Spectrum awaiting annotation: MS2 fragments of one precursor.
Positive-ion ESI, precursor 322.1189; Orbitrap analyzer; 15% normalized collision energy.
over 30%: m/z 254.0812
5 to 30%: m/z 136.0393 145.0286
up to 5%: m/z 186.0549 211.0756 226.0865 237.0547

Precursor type [M+H]+; M(neutral) = 322.1189 - 1.0073 = 321.1116 Da.
Formula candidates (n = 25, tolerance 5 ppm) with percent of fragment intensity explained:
C10H17ClFN7O2 0.0 ppm, 100%
C9H17FN7O3P +0.5 ppm, 100%
C18H15N3O3 +0.9 ppm, 100%
C10H16F5N3O3 +1.4 ppm, 83%
Tie-break: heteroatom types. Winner C18H15N3O3 (+0.9 ppm, RDBE 13); runner-up C10H17ClFN7O2 needs more element kinds.
Subformula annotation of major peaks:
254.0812 C15H12NO3+, loss of C3H4N2
145.0286 C9H5O2+, loss of C9H11N3O
136.0393 C7H6NO2+, loss of C11H10N2O
Bond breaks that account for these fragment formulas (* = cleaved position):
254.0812 *C(CNC(=O)c1cc2ccccc2o1)c1ccco1
145.0286 *C(=O)c1cc2ccccc2o1
136.0393 *C(=O)NCC(*)c1ccco1
ID: O=C(NCC(c1ccco1)n1cccn1)c1cc2ccccc2o1  FORMULA: C18H15N3O3
